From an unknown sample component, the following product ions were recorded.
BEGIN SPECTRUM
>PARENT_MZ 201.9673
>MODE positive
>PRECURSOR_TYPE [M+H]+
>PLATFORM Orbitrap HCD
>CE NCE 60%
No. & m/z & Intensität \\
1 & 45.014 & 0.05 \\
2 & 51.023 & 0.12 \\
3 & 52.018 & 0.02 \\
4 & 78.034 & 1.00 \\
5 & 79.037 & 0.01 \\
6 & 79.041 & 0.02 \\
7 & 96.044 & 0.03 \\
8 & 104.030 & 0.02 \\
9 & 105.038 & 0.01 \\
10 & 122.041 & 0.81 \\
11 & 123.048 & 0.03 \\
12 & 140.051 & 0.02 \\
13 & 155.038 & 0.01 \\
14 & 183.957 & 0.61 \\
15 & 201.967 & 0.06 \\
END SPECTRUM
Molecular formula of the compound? C5H5BBrNO2
Best-matching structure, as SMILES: OB(O)c1ccc(Br)nc1
